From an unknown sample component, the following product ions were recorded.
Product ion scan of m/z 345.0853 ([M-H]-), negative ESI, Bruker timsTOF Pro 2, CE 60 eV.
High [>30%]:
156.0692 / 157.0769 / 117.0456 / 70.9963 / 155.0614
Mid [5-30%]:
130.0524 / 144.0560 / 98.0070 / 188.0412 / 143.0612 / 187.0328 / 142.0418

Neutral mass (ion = [M-H]-): 345.0853 + 1.0073 = 346.0926 Da.
Mass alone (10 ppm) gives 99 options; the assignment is C16H18N4OS2, error +1.1 ppm, RDBE 10.
Given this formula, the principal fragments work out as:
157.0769 C10H9N2-, loss of C6H8N2OS2
156.0692 C10H8N2-, loss of C6H9N2OS2
155.0614 C10H7N2-, loss of C6H10N2OS2
144.0560 C8H6N3-, loss of C8H11NOS2
130.0524 C8H6N2-, loss of C8H11N2OS2
117.0456 C7H5N2-, loss of C9H12N2OS2
98.0070 C4H4NS-, loss of C12H13N3OS
Annotated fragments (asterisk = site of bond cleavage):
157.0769 *CCC(*)c1nc2ccccc2[nH]1
156.0692 *CCC(*)c1nc2ccccc2[nH]1
155.0614 *CCC(*)c1nc2ccccc2[nH]1
144.0560 *NC(*)c1nc2ccccc2[nH]1
So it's CSCCC(NC(=O)c1scnc1C)c1nc2ccccc2[nH]1, which fits C16H18N4OS2.
